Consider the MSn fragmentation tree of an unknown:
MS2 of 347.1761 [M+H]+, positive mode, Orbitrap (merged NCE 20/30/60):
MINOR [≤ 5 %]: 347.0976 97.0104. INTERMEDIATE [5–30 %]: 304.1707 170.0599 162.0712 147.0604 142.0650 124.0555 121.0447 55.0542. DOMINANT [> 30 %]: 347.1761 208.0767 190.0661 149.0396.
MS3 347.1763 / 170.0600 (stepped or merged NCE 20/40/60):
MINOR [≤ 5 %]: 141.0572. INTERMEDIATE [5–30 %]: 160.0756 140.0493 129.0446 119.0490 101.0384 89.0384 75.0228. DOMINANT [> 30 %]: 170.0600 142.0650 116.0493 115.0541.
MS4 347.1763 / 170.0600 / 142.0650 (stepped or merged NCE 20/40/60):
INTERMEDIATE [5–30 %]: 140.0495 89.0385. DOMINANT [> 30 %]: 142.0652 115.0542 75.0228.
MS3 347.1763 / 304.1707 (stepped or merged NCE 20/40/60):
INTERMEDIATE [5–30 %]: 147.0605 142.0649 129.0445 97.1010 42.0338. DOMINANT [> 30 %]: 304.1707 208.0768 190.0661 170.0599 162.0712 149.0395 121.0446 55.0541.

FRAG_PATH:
C19H24FN2O3+, minus C8H16FNO2 gives C11H8NO+, minus CO gives C10H8N+
C19H24FN2O3+, minus CHNO gives C18H23FNO2+
Formula: C19H23FN2O3
Smiles: CC1=C(C(=O)OCC2CCCCC2)C(c2ccccc2F)NC(=O)N1
